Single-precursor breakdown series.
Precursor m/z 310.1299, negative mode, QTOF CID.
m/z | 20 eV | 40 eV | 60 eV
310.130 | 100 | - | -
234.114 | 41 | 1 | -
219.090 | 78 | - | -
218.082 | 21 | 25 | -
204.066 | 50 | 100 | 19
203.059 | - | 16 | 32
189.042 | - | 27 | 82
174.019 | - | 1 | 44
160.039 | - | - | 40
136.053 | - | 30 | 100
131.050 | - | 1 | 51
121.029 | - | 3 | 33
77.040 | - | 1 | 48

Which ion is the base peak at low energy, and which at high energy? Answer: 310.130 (C15H20NO6-) and 136.053 (C8H8O2-), respectively.
{"adduct": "[M-H]-", "formula": "C15H21NO6", "smiles": "COCCN(CC(=O)O)C(=O)c1cc(OC)c(C)c(OC)c1", "name": "2-[1-(3,5-dimethoxy-4-methylphenyl)-N-(2-methoxyethyl)formamido]acetic acid"}
